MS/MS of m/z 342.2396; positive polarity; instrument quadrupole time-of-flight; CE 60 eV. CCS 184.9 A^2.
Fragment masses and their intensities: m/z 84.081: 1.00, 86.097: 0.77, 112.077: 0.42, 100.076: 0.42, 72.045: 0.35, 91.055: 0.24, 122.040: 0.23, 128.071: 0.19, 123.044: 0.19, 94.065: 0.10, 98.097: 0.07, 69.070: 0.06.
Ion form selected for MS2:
[M+H]+
MolecularFormula:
C17H31N3O4
Annotation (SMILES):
CCN(CC)C(=O)N1CCCC(C(=O)NC(C(=O)O)C(C)(C)C)C1
Molecule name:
(2S)-2-{[1-(diethylcarbamoyl)piperidin-3-yl]formamido}-3,3-dimethylbutanoic acid
